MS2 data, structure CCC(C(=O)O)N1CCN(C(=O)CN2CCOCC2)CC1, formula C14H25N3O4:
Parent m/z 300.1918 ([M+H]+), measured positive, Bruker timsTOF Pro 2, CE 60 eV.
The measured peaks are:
- Abundant (>30%): 100.076 [C5H10NO+]
- Less abundant (5-30%): 70.066 [C4H8N+]; 72.081 [C4H10N+]
Ion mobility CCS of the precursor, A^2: 175.4
